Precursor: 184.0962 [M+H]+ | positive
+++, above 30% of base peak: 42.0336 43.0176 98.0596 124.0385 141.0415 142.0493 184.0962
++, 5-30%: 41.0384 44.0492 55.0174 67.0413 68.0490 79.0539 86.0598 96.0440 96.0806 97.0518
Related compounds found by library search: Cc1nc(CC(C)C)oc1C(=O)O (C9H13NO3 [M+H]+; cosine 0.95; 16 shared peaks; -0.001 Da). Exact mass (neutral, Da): 183.0895. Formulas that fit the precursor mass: C4H14ClN5O (+1.3 ppm), C7H15F2NS (-2.2 ppm), C9H13NO3 (-3.4 ppm). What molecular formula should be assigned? C9H13NO3. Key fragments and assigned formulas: 142.0493 C6H8NO3+; 141.0415 C6H7NO3+; 124.0385 C6H6NO2+; 98.0596 C5H8NO+; 68.0490 C4H6N+; 43.0176 C2H3O+; 42.0336 C2H4N+; 41.0384 C3H5+. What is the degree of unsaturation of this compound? 4. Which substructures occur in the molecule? carboxylic acid, lactam. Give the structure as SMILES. O=C(O)C1CC(=O)N(CC2CC2)C1. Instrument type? Orbitrap ID-X. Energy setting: NCE 45.
